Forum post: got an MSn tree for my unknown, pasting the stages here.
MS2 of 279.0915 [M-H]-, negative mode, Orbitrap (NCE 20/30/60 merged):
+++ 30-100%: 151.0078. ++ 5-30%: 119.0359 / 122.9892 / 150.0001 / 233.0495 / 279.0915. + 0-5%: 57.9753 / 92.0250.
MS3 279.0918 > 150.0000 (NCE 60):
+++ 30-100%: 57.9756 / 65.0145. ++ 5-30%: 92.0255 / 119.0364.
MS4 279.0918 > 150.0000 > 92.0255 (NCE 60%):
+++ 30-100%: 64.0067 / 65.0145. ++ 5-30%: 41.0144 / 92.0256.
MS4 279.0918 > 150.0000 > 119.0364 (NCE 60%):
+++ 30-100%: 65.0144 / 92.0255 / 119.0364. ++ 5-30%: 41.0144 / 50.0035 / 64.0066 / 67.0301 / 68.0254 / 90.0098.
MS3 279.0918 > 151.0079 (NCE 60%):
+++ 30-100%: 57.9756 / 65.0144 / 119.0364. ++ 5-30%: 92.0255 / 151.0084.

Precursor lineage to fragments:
C12H15N4O2S- -(C7H13O2)-> C5H2N4S-
C12H15N4O2S- -(C7H12O2)-> C5H3N4S-
Formula: C12H16N4O2S
Smiles: CCOC(=O)CCC(C)Sc1nc2ncncc2[nH]1
